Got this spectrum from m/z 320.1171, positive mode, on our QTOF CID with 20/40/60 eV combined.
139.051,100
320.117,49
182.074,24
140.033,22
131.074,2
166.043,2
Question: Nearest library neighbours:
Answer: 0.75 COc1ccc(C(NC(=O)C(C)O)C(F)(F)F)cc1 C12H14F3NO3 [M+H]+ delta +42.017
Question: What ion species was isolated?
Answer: [M+H]+
Question: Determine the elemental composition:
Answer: C16H18ClN3O2
Question: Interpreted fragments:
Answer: 182.074 C10H13ClN+
Question: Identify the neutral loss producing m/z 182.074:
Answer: C6H6N2O2
Question: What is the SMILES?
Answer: Cc1noc(CCC(=O)N2CC(C)(C)c3c(Cl)cccc32)n1
